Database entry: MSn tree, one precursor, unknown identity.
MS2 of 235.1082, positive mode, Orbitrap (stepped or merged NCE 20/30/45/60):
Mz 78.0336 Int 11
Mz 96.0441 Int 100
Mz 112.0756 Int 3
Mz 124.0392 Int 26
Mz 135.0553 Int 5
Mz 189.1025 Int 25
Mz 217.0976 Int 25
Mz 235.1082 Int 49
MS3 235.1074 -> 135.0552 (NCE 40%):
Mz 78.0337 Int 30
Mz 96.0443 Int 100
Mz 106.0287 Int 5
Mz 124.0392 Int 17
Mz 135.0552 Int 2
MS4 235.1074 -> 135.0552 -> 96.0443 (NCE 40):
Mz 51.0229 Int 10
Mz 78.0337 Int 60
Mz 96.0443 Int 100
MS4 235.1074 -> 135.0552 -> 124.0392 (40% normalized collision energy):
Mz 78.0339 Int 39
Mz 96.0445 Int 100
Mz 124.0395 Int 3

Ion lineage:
C12H15N2O3+ -(C5H8O2)-> C7H7N2O+ -(C2HN)-> C5H6NO+
In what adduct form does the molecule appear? [M+H]+. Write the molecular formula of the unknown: C12H14N2O3. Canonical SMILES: O=C(O)C1CCN(C(=O)c2ccccn2)CC1.
